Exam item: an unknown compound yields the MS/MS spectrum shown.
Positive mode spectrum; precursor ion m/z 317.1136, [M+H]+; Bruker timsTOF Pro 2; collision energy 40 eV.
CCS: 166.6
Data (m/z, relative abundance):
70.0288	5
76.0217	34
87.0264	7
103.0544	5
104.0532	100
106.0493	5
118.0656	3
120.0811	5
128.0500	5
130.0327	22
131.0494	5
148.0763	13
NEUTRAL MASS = 316.1057
PRECURSOR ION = C14H19F2N2O2S+
FRAGMENTS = 104.0532 C4H10NS+; 87.0264 C4H7S+; 76.0217 C2H6NS+
FORMULA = C14H18F2N2O2S
RDBE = 6
GROUPS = urea; thioether; benzene ring
SMILES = C1CSCCN1C(=O)NCCc1ccccc1OC(F)F
